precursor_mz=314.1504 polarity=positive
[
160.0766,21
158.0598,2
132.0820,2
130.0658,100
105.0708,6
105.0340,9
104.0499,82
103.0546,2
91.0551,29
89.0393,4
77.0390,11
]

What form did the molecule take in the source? [M+H]+
Enter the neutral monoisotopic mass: 313.1426
Possible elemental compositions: C17H19N3O3 (+1.5 ppm), C9H23N5O5S (+3.6 ppm), C12H19F4N3O2 (+5.7 ppm), C10H24FN5OS2 (+8.0 ppm), C15H18F3N3O (+9.3 ppm); 34 CHNOPSFCl formulas within 10 ppm
What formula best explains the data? C17H19N3O3
Main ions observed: 160.0766 C10H10NO+, 130.0658 C9H8N+, 77.0390 C6H5+
Proposed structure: Cc1nc(-c2ccccc2)oc1C(=O)NC1CCC(C(N)=O)C1
Instrument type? Bruker timsTOF Pro 2
Which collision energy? 60 eV
Collision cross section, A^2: 174.9
